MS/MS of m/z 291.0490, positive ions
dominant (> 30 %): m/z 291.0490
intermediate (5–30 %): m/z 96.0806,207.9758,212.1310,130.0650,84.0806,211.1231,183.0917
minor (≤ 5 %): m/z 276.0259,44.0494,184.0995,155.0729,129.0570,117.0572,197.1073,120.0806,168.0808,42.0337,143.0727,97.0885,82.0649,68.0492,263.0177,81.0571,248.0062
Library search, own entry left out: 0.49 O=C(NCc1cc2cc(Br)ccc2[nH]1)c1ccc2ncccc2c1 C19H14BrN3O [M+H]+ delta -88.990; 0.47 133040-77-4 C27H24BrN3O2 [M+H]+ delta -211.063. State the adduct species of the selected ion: [M+H-H2O]+. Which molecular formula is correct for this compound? C14H17BrN2O. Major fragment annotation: 212.1310 C14H16N2+; 207.9758 C9H7BrN+; 130.0650 C9H8N+; 96.0806 C6H10N+; 84.0806 C5H10N+. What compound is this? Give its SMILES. CN1CCCC1C(O)c1c[nH]c2ccc(Br)cc12. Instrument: Orbitrap ID-X. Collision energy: stepped or merged NCE 20/45/60.
